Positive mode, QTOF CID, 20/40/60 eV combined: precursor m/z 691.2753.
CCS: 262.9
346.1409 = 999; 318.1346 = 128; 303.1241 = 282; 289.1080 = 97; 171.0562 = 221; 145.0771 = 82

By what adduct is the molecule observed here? [2M+H]+. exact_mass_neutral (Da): 345.1338. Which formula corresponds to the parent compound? C18H15N7O. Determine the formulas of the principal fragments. 346.1409 C18H16N7O+; 171.0562 C10H7N2O+; 145.0771 C9H9N2+. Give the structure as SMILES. Cn1nnnc1-c1cccc(NC(=O)c2cnn(-c3ccccc3)c2)c1.
